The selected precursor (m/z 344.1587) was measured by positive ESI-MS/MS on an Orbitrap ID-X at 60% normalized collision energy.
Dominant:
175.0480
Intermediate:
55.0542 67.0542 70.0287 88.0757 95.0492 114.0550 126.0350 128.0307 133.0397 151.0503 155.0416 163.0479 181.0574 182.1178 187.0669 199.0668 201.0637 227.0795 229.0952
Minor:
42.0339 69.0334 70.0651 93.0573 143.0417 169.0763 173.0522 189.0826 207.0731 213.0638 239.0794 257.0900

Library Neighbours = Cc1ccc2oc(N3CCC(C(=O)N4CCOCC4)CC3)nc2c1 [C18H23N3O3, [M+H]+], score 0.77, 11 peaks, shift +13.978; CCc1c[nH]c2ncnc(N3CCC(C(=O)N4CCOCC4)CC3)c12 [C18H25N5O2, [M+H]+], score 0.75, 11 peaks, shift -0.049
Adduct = [M+H]+
Neutral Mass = 343.1508
Formula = C16H20F3N3O2
Fragments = 182.1178 C10H16NO2+; 175.0480 C7H6F3N2+; 128.0307 C6H4F2N+
Smiles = O=C(C1CCN(c2ncccc2C(F)(F)F)CC1)N1CCOCC1
